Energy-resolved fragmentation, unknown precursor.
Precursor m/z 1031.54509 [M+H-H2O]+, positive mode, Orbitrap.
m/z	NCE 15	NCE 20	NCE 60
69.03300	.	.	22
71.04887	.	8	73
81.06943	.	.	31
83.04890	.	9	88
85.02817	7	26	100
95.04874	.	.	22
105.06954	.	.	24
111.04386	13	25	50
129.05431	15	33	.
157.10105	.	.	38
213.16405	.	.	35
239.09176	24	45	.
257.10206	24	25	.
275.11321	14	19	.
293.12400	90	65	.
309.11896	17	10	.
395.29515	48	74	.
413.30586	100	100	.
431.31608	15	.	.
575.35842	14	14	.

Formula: C51H84O22
Class: Lipids and lipid-like molecules > Steroids and steroid derivatives
Np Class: Terpenoids > Steroids > Furostane steroids
Smiles: COC1(CCC(C)COC2OC(CO)C(O)C(O)C2O)OC2CC3C4CC=C5CC(OC6OC(CO)C(OC7OC(CO)C(O)C7O)C(OC7OC(C)C(O)C(O)C7O)C6O)CCC5(C)C4CCC3(C)C2C1C
